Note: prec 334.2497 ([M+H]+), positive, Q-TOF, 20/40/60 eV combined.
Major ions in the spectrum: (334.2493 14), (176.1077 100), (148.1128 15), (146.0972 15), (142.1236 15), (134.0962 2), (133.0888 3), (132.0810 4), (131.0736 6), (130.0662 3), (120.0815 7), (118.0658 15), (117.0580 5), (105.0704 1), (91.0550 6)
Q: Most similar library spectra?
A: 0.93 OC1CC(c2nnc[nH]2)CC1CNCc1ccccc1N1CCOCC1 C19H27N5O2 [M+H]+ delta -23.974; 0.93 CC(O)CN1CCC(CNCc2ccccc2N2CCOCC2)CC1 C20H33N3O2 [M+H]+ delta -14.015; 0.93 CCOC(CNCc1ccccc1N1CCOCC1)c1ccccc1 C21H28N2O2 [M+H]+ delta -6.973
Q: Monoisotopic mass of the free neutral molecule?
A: 333.2416
Q: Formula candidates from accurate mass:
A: C12H31N9S (+0.3 ppm), C19H31N3O2 (+2.4 ppm), C14H32ClN7 (+5.0 ppm), C16H35N3O2S (-7.7 ppm), C24H31N (-9.7 ppm); 11 CHNOPSFCl formulas within 10 ppm
Q: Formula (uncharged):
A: C19H31N3O2
Q: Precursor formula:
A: C19H32N3O2+
Q: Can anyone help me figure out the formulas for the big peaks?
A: 176.1077 C11H14NO+; 148.1128 C10H14N+; 146.0972 C10H12N+; 142.1236 C8H16NO+; 118.0658 C8H8N+
Q: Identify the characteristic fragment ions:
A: 91.0550 = benzyl/tropylium
Q: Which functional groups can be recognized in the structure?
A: alcohol, secondary amine, tertiary amine, aniline nitrogen, benzene ring, piperidine, morpholine
Q: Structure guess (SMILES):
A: OCCN1CCC(CNCc2ccccc2N2CCOCC2)CC1
